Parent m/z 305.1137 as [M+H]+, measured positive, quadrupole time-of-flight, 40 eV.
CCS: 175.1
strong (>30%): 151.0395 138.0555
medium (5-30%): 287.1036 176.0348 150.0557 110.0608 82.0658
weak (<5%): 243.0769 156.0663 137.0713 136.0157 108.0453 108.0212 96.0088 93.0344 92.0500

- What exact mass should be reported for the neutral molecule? 304.1059
- Which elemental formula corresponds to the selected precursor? C15H17N2O5+
- Fragment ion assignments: 287.1036 C15H15N2O4+, 176.0348 C9H6NO3+, 151.0395 C8H7O3+, 150.0557 C8H8NO2+, 138.0555 C7H8NO2+
- Give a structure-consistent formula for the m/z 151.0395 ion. C8H7O3+
- List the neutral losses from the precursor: H2O (water) to 287.1036
- Deduce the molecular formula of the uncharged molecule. C15H16N2O5
- What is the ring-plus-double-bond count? 9
- Structural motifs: carboxylic acid, amide, methoxy, benzene ring
- Tentative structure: COc1cc(NC(=O)c2ncoc2C(C)C)ccc1C(=O)O
